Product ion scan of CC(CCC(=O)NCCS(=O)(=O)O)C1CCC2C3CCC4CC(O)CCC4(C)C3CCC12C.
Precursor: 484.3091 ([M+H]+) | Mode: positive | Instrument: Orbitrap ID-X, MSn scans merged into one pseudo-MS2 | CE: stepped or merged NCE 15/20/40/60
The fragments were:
67.0540	68
81.0696	124
93.0696	83
95.0853	127
105.0697	49
107.0854	114
109.1010	74
121.1009	87
126.0216	417
133.1010	47
135.1166	89
147.1165	52
149.1322	68
323.2730	70
341.2835	176
466.2982	999
